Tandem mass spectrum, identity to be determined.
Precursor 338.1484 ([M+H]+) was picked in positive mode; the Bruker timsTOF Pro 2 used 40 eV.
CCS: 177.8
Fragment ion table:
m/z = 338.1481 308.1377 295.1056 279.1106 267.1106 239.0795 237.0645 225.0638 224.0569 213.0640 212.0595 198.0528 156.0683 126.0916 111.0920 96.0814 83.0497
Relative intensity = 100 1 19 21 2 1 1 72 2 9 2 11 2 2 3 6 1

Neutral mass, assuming [M+H]+: 338.1484 - 1.0073 = 337.1411 Da.
Neutral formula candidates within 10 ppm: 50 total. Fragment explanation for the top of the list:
C12H24N3O6P +2.5 ppm, 94%
C17H18F3N3O +2.7 ppm, 93%
C15H15N9O +3.5 ppm, 94%
Product-ion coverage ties C17H18F3N3O with C15H15N9O; formula assigned as C17H18F3N3O (+2.7 ppm, RDBE 9).
Peak-by-peak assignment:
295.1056 C15H14F3N2O+, loss of C2H5N
279.1106 C15H14F3N2+, loss of C2H5NO
225.0638 C11H8F3N2+, loss of C6H11NO
213.0640 C10H8F3N2+, loss of C7H11NO
198.0528 C10H7F3N+, loss of C7H12N2O
The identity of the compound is CNC(=O)C1(C)CCN(c2ccnc3cc(C(F)(F)F)ccc23)C1, formula C17H18F3N3O.
